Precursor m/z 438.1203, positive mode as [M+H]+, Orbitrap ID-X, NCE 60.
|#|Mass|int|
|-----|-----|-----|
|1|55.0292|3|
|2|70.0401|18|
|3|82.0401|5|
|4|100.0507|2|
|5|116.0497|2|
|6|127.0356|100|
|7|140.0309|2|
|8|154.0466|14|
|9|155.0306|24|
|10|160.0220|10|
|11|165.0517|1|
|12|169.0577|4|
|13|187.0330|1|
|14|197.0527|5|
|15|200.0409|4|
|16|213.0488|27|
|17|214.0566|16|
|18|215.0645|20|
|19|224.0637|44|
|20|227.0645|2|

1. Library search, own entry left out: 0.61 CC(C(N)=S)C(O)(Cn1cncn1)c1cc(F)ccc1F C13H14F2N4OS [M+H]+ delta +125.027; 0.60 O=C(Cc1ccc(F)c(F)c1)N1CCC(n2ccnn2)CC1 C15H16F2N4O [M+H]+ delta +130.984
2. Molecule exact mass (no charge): 437.1122
3. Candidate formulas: C10H25Cl2N9O4S (+0.7 ppm), C11H22F3N7O4S2 (+0.8 ppm), C22H17F2N5OS (+1.9 ppm), C15H22Cl2FN7O3 (-3.4 ppm), C16H20Cl2F3N7 (+4.8 ppm); 126 CHNOPSFCl formulas within 5 ppm
4. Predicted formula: C22H17F2N5OS
5. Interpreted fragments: 224.0637 C10H8F2N3O+; 160.0220 C9H6NS+; 155.0306 C8H5F2O+; 127.0356 C7H5F2+; 70.0401 C2H4N3+
6. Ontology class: Benzenoids > Benzene and substituted derivatives > Phenylpropanes
7. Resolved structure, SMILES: CC(c1nc(-c2ccc(C#N)cc2)cs1)C(O)(Cn1cncn1)c1ccc(F)cc1F
8. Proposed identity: Ravuconazole
